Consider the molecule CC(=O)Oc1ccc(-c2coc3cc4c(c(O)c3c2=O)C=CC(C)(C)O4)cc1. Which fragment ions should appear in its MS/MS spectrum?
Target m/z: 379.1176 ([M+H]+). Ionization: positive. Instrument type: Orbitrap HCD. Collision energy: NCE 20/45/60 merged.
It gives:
267.0649:73 283.0603:311 295.0599:108 295.0970:23 307.0601:46 308.0678:46 309.0758:28 319.0966:99 322.0837:75 325.0703:42 337.1070:523 379.1174:999
